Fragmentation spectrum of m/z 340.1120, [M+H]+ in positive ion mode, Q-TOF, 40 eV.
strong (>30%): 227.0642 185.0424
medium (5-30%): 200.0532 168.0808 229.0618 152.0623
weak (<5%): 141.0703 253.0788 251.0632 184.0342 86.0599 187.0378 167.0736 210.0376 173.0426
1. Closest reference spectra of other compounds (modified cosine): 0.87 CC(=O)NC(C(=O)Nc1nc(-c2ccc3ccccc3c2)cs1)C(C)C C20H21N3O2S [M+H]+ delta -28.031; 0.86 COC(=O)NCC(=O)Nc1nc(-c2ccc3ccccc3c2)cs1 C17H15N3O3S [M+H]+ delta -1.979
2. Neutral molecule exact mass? 339.1041
3. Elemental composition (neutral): C18H17N3O2S
4. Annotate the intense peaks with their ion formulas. 253.0788 C15H13N2S+; 251.0632 C15H11N2S+; 227.0642 C13H11N2S+; 86.0599 C4H8NO+
5. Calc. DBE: 12
6. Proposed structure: CC(=O)NC(C)C(=O)Nc1nc(-c2cccc3ccccc23)cs1
